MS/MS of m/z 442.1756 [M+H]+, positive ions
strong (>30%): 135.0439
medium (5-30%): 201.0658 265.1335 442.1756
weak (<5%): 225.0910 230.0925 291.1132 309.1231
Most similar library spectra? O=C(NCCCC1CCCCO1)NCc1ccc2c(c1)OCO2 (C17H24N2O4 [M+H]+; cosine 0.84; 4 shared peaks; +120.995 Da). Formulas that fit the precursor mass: C23H27ClF3NO2 (+0.2 ppm), C13H30F2N3O9P (-1.0 ppm), C26H23N3O4 (-1.2 ppm), C21H26F3N3O2S (-3.3 ppm); 94 CHNOPSFCl formulas within 5 ppm. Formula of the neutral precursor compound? C26H23N3O4. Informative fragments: 135.0439 = methylenedioxybenzyl or methoxybenzoyl. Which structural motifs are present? amide; benzene ring; pyrazole. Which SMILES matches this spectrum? O=C(NCc1ccc2c(c1)OCO2)c1cn(Cc2ccccc2)nc1OCc1ccccc1. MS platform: Orbitrap ID-X. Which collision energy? NCE 15.
